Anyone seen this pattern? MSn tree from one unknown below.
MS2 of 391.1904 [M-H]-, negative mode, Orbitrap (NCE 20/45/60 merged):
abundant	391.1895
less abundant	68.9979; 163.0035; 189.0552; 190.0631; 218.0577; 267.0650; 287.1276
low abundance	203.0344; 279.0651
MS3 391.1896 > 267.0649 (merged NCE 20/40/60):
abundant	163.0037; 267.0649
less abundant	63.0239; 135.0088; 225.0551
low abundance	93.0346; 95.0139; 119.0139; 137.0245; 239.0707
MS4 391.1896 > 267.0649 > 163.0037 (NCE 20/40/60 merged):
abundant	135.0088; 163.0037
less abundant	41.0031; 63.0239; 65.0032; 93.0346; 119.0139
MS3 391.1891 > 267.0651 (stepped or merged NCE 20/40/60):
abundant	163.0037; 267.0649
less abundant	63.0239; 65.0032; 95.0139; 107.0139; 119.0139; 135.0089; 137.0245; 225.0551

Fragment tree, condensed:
C25H27O4- -(C9H16)-> C16H11O4- -(C8H8)-> C8H3O4-
{"formula": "C25H28O4", "class": "Flavans", "smiles": "CC(C)=CCCC(C)=CCc1c(O)cc(O)c2c1OC(c1ccccc1)CC2=O", "name": "8-[(2E)-3,7-dimethylocta-2,6-dienyl]-5,7-dihydroxy-2-phenyl-2,3-dihydrochromen-4-one", "reported_from": "Helichrysum hyphocephalum, Boesenbergia rotunda"}
